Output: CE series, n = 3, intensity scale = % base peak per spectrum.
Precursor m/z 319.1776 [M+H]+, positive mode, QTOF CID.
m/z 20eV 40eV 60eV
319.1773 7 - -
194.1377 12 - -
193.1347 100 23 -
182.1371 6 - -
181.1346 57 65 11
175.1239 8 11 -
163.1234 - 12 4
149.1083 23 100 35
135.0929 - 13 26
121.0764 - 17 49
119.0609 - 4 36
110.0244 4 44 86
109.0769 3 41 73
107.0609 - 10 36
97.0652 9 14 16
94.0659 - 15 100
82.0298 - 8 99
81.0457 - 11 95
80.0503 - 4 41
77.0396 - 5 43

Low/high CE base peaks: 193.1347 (C11H17N2O+) / 94.0659 (C6H8N+).
Question: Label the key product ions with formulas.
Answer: 193.1347 C11H17N2O+, 181.1346 C10H17N2O+, 175.1239 C11H15N2+, 163.1234 C10H15N2+, 149.1083 C9H13N2+, 135.0929 C8H11N2+, 121.0764 C7H9N2+, 119.0609 C7H7N2+
Question: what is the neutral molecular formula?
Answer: C16H22N4O3
Question: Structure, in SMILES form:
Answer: CCn1cc(C2OCCCC2CNC(=O)c2ocnc2C)cn1
